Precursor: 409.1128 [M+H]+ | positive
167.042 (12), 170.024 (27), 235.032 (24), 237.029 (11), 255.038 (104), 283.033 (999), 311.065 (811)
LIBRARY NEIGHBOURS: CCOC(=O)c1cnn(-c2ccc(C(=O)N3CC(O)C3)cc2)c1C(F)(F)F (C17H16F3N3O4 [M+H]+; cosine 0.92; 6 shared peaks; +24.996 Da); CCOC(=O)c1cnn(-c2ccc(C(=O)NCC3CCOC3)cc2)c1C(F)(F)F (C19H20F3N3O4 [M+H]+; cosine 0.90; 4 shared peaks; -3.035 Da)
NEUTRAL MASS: 408.1045
FORMULA: C18H15F3N4O4
RDBE: 12
SMILES: CCOC(=O)c1cnn(-c2ccc(C(=O)NCc3ccon3)cc2)c1C(F)(F)F
INSTRUMENT: Bruker timsTOF Pro 2
COLLISION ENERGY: 40 eV
CCS: 198.7
